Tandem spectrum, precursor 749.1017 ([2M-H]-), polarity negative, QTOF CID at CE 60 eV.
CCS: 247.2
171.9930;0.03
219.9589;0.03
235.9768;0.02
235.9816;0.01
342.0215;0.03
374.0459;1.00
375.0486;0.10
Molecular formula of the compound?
C15H18ClNO6S
In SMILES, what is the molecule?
COc1cc(OC)c(S(=O)(=O)N2C3CCC2C(C(=O)O)C3)cc1Cl
